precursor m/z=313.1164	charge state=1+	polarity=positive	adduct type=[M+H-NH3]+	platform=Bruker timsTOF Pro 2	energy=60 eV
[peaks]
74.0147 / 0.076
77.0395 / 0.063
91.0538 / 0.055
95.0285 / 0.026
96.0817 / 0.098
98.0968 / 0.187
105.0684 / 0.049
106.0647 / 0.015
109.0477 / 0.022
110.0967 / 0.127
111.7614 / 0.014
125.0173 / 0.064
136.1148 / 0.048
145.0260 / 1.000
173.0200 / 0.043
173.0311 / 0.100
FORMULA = C15H18F3N3O2
SMILES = NC(=O)NCC1CCCCN1C(=O)c1cccc(C(F)(F)F)c1
